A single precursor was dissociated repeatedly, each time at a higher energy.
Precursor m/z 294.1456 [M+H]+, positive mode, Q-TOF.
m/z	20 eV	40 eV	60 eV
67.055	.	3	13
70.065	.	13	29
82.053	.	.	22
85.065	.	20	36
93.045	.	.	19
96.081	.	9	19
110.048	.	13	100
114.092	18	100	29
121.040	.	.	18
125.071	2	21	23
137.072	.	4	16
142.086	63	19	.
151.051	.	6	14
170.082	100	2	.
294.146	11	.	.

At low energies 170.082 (C8H12NO3+) dominates the spectrum; 110.048 (C5H6N2O+) does so at high energies.
{"fragments": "170.082 C8H12NO3+; 151.051 C7H7N2O2+; 142.086 C7H12NO2+; 137.072 C7H9N2O+; 125.071 C6H9N2O+; 121.040 C6H5N2O+; 114.092 C6H12NO+; 110.048 C5H6N2O+", "formula": "C14H19N3O4", "name": "2-(3-hydroxy-2-oxoazepan-1-yl)-N-(6-methoxypyridin-3-yl)acetamide", "smiles": "COc1ccc(NC(=O)CN2CCCCC(O)C2=O)cn1"}
